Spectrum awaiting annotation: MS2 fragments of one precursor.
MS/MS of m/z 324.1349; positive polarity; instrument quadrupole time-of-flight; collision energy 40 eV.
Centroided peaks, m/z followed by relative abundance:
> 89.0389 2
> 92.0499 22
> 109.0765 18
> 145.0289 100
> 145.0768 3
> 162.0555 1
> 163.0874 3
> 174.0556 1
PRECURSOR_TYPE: [M+H]+. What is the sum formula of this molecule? C18H17N3O3. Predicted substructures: amide; benzene ring; pyridine; furan. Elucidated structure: O=C(CCNC(=O)c1coc2ccccc12)NCc1ccccn1.
